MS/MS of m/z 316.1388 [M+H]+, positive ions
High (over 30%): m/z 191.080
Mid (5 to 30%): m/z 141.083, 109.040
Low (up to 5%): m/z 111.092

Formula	C13H16F3N5O
Precursor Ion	C13H17F3N5O+
Smiles	Cc1cc(C(=O)NC(c2c(C)nn(C)c2C)C(F)(F)F)[nH]n1
Name	3-methyl-N-[2,2,2-trifluoro-1-(1,3,5-trimethyl-1H-pyrazol-4-yl)ethyl]-1H-pyrazole-5-carboxamide
Instrument	Bruker timsTOF Pro 2
Collision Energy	40 eV
Ccs	170.5
